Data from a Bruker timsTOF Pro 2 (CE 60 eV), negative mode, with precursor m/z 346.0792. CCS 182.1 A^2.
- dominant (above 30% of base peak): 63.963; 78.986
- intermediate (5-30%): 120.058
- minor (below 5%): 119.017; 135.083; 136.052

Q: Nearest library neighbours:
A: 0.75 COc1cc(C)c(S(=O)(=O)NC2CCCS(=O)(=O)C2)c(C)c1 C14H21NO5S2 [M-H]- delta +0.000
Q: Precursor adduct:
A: [M-H]-
Q: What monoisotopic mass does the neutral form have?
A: 347.0861
Q: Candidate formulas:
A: C12H21ClF2NO4P (0.0 ppm), C14H21NO5S2 (+1.0 ppm), C16H20Cl2FNO2 (+2.8 ppm), C17H12F3N3O2 (-4.9 ppm), C14H18FNO6S (+7.5 ppm); 84 CHNOPSFCl formulas within 10 ppm
Q: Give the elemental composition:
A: C14H21NO5S2
Q: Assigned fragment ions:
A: 120.058 C8H8O-; 78.986 CH3O2S-; 63.963 O2S-
Q: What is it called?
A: N-[(1-methanesulfonylcyclopropyl)methyl]-4-methoxy-2,5-dimethylbenzene-1-sulfonamide
Q: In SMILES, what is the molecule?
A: c1(C)cc(OC)c(C)cc1S(=O)(=O)NCC1(S(C)(=O)=O)CC1
